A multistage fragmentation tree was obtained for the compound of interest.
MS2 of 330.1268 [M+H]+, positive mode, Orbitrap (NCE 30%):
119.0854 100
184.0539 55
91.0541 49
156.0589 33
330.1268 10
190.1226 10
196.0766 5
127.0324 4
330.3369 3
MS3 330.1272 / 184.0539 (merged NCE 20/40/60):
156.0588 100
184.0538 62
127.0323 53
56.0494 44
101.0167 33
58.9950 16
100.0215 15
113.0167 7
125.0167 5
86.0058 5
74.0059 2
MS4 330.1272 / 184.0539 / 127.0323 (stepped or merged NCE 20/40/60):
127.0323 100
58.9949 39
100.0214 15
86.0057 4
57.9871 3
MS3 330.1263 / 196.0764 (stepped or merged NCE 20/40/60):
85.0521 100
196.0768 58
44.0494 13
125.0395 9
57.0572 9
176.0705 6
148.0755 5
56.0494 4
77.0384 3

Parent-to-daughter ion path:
C17H20N3O2S+, minus C10H10O gives C7H10N3OS+, minus C2H3NO gives C5H7N2S+
C17H20N3O2S+, minus C4H10N2OS gives C13H10NO+
FORMULA	C17H19N3O2S
SMILES	CCC(C(=O)N1CCN(c2nccs2)C(=O)C1)c1ccccc1
